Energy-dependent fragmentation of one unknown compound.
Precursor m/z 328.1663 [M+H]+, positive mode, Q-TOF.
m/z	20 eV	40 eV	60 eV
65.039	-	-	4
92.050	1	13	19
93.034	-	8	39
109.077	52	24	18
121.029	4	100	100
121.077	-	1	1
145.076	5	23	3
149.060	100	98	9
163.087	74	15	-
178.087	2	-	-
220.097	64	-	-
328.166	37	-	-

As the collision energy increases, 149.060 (C9H9O2+) gives way to 121.029 (C7H5O2+) as the dominant ion.
Question: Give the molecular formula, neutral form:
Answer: C18H21N3O3
Question: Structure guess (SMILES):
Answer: CCOc1ccc(C(=O)NCCC(=O)Nc2ccc(C)cn2)cc1
